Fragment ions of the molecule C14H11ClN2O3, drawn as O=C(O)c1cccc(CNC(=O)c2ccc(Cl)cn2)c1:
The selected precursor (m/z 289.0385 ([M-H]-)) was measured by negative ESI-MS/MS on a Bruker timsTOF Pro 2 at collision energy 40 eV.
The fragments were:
  77.0388 (rel. 4)
  102.0334 (rel. 4)
  132.0463 (rel. 5)
  155.0018 (rel. 100)
  166.0660 (rel. 5)
  182.0602 (rel. 7)
  209.0759 (rel. 8)
